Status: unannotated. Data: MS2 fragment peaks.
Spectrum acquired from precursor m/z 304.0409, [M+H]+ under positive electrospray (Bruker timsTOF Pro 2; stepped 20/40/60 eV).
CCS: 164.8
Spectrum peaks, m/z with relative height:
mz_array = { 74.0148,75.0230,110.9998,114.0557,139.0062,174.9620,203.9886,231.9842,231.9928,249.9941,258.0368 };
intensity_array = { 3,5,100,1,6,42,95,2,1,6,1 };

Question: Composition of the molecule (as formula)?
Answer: C12H14ClNO4S
Question: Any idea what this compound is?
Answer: 2-[N-(cyclopropylmethyl)-3-chlorobenzenesulfonamido]acetic acid
Question: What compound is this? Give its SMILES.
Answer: O=C(O)CN(CC1CC1)S(=O)(=O)c1cccc(Cl)c1
